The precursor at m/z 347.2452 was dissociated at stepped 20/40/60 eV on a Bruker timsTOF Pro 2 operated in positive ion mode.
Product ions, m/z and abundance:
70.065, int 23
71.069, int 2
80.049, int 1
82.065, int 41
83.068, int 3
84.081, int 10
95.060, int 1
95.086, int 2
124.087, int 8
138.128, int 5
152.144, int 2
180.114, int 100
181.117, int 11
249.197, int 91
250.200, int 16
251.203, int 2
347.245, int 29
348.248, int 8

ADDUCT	[M+H]+
NEUTRAL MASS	346.2369
PRECURSOR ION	C19H31N4O2+
DIAGNOSTIC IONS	84.081 = tetrahydropyridinium (piperidine type), 70.065 = pyrrolinium (proline/pyrrolidine immonium)
FORMULA	C19H30N4O2
SMILES	c1(C2CCCN2CC(=O)N2CCCC3CCCCC32)noc(CC)n1
NAME	1-(decahydroquinolin-1-yl)-2-[2-(5-ethyl-1,2,4-oxadiazol-3-yl)pyrrolidin-1-yl]ethan-1-one
